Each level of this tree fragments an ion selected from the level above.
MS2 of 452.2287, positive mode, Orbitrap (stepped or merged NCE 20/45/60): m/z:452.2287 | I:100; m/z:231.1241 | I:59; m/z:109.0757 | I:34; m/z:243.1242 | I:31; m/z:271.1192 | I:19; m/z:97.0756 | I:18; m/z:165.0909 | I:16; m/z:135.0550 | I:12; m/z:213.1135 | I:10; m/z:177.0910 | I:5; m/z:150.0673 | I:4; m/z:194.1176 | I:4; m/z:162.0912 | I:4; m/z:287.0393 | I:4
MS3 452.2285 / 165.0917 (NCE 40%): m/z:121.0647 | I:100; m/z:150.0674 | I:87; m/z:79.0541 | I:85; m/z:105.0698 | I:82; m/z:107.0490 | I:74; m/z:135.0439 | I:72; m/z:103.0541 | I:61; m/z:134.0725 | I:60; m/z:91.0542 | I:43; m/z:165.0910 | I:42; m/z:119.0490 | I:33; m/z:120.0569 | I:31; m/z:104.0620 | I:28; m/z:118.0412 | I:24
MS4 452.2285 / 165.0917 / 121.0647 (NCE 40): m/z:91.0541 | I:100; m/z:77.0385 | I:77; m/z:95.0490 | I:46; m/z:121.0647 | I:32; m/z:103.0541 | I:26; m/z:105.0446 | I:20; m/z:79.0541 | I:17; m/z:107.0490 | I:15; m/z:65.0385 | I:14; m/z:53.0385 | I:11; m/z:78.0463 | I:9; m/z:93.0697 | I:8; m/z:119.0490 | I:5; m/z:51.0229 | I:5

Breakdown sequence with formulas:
C24H30N5O4+, minus C14H17N5O2 gives C10H13O2+, minus C2H4O gives C8H9O+
Adduct: [M+H]+
Formula: C24H29N5O4
Smiles: c1c(CCNC(=O)Cn2c(-n3nc(C)cc3C)nc3c(c2=O)CCC3)ccc(OC)c1OC
